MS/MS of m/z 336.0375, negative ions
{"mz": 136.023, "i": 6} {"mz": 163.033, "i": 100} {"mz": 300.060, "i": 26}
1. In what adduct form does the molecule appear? [M+Cl]-
2. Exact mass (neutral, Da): 301.0685
3. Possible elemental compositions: C14H14ClF2NO2 (0.0 ppm), C15H12FN3OS (-1.4 ppm), C9H15Cl2F2N5 (+2.8 ppm); 24 CHNOPSFCl formulas within 5 ppm
4. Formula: C15H12FN3OS
5. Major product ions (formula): 300.060 C15H11FN3OS-; 136.023 C7H6NS-
6. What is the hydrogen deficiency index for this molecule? 11
7. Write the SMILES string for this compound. Cc1ccc2nc(NC(=O)Nc3ccc(F)cc3)sc2c1
8. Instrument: Orbitrap ID-X, MSn scans merged into one pseudo-MS2
9. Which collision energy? merged NCE 15/20/40/60
